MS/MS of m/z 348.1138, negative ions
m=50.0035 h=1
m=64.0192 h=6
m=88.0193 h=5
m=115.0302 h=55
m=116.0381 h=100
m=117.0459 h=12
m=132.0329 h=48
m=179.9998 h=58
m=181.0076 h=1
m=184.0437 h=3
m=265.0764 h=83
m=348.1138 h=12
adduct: [M-H]-
neutral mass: 349.1209
formula: C15H19N5O3S
smiles: C=CCNC(=O)N1CCN(S(=O)(=O)c2c[nH]c3ncccc23)CC1
instrument: Orbitrap ID-X, MSn scans merged into one pseudo-MS2
collision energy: merged NCE 20/30/40/45/60
